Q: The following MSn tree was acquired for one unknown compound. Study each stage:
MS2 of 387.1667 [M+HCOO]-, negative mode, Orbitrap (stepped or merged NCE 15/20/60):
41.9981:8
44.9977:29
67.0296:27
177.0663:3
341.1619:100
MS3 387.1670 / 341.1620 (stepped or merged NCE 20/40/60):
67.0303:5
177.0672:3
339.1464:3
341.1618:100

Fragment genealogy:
C19H23N4O5-, minus CH2O2 gives C18H21N4O3-
Best-fit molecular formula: C18H22N4O3
Record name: rac-N-[(1R,2R)-2-hydroxy-4-[(1H-pyrazol-1-yl)methyl]cyclopentyl]-2H,3H,4H-pyrano[2,3-b]pyridine-6-carboxamide
Annotation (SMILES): O=C(NC1CC(Cn2cccn2)CC1O)c1cnc2c(c1)CCCO2
